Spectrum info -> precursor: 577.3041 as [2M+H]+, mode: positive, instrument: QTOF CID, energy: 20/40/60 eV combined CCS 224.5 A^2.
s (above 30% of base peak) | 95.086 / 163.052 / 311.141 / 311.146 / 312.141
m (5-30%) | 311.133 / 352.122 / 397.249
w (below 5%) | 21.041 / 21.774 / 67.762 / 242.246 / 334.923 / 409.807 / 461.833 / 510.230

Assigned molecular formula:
C16H20N2O3
Which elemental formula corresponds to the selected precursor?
C32H41N4O6+
Major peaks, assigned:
163.052 C8H7N2O2+; 95.086 C7H11+
Canonical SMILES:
O(C)C(COc1cccc(-c2nnco2)c1)C1CCCC1
Give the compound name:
2-[3-(2-cyclopentyl-2-methoxyethoxy)phenyl]-1,3,4-oxadiazole
